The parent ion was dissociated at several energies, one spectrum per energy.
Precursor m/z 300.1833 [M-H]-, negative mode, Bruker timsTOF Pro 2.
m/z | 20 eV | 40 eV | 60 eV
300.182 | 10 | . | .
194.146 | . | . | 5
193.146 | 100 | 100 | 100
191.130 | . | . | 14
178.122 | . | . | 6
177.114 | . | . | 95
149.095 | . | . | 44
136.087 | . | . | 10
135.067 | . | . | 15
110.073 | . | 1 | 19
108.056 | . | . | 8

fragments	193.146 C10H17N4-, 191.130 C10H15N4-, 177.114 C9H13N4-, 136.087 C7H10N3-, 135.067 C6H7N4-, 110.073 C5H8N3-
formula	C16H23N5O
smiles	Cc1[nH]ccc1C(=O)N1CCCCC1c1n[nH]c(C(C)C)n1
